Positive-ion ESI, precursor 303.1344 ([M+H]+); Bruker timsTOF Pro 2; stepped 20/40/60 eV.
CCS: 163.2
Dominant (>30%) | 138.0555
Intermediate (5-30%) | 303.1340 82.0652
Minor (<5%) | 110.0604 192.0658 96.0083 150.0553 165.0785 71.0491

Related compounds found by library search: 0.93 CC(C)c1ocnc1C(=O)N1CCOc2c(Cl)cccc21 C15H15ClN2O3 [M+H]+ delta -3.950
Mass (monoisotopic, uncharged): 302.1267
Give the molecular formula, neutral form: C16H18N2O4
What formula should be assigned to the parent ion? C16H19N2O4+
Deduced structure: COc1ccc2c(c1)N(C(=O)c1ncoc1C(C)C)CCO2
